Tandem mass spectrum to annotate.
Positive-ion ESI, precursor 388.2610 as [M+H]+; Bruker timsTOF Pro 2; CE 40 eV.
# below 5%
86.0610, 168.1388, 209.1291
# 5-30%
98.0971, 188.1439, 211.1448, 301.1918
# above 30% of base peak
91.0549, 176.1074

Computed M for [M+H]+: 388.2610 - 1.0073 = 387.2537
Searched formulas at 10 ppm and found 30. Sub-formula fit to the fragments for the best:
C15H33N9OS +2.2 ppm, 100%
C22H33N3O3 +4.0 ppm, 100%
C17H31F2N7O -5.4 ppm, 88%
C16H34N7O2P +6.6 ppm, 100%
C15H30FN9O2 +7.9 ppm, 100%
Tie-break: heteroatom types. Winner C22H33N3O3 (+4.0 ppm, RDBE 8); runner-up C15H33N9OS needs more element kinds.
Fragments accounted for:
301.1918 C18H25N2O2+, loss of morpholine (C4H9NO)
211.1448 C11H19N2O2+, loss of C11H15NO
176.1074 C11H14NO+, loss of C11H20N2O2
168.1388 C10H18NO+, loss of C12H16N2O2
98.0971 C6H12N+, loss of C16H22N2O3
91.0549 C7H7+, loss of C15H27N3O3; benzyl/tropylium
86.0610 C4H8NO+, loss of C18H26N2O2
Verdict: CCCNC(=O)C1(NC(=O)C2CN(Cc3ccccc3)CCO2)CCCCC1 (formula C22H33N3O3).
